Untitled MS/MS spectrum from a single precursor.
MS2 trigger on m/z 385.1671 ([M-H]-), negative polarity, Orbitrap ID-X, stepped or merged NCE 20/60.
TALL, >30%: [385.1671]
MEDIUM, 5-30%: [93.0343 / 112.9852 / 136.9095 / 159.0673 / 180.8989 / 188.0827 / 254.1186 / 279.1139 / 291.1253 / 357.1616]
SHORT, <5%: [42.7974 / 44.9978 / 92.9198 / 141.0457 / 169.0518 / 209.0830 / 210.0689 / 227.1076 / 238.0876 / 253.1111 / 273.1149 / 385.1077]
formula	C23H22N4O2
smiles	CC1(C)CC(=O)C2=C(C1)Nc1nc(-c3ccccc3)nn1C2c1cccc(O)c1
